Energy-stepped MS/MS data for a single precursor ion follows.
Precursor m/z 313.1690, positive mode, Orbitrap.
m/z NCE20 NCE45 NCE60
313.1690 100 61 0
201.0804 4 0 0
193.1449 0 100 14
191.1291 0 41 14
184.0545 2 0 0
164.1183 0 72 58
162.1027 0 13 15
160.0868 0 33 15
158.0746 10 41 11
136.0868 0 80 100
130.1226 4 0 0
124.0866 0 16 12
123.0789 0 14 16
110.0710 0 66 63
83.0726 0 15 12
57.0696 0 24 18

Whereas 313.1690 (C14H25N4O2S+) is the most intense fragment under gentle conditions, 136.0868 (C7H10N3+) prevails under harsh ones.
Precursor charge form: [M+H]+
Dominant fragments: 193.1449 C10H17N4+; 191.1291 C10H15N4+; 164.1183 C9H14N3+; 162.1027 C9H12N3+; 160.0868 C9H10N3+; 136.0868 C7H10N3+; 124.0866 C6H10N3+; 123.0789 C6H9N3+
Molecular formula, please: C14H24N4O2S
Compound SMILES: CC(C)CS(=O)(=O)N1CCCC(c2nnc3n2CCC3)C1
